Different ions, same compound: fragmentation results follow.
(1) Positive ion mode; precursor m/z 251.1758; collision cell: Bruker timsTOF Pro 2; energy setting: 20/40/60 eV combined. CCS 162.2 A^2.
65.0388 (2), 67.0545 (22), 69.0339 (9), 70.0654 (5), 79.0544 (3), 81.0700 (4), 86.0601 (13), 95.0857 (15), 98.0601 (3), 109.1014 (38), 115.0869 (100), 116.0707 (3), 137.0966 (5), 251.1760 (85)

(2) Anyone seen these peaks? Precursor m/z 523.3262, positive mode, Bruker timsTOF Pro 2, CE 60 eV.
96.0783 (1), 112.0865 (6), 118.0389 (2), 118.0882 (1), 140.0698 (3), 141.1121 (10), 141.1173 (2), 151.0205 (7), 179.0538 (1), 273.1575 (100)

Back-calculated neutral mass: 250.1685 from 251.1758 as [M+H]+; 250.1685 from 523.3262 as [2M+Na]+.
What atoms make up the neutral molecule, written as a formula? C14H22N2O2
Formula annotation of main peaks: from the [2M+Na]+ precursor, 273.1575 C14H22N2NaO2+, 140.0698 C7H10NO2+
SMILES: CC1(C(N)=O)CN(C(=O)CC2CC3CCC2C3)C1
Molecule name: 1-(2-{bicyclo[2.2.1]heptan-2-yl}acetyl)-3-methylazetidine-3-carboxamide
